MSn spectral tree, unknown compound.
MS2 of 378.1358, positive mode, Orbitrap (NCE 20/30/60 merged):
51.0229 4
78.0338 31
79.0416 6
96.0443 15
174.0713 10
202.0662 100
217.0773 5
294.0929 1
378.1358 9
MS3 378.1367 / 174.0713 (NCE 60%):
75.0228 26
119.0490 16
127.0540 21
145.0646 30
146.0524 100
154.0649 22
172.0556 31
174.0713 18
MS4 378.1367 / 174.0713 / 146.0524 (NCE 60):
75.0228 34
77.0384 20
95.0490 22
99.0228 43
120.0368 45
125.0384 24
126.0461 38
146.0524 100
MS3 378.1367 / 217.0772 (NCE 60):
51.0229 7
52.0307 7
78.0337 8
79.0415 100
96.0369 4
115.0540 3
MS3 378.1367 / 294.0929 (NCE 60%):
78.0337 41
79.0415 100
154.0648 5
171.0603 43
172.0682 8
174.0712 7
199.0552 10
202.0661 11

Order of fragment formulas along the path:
C20H17FN5O2+, minus C9H8N4O2 gives C11H9FN+, minus CH2N gives C10H7F+
C20H17FN5O2+, minus C8H7N3O gives C12H10FN2O+
adduct	[M+H]+
formula	C20H16FN5O2
smiles	C(NC(=O)Cn1nnc2ccccc21)c1ccc(Oc2cccnc2)c(F)c1
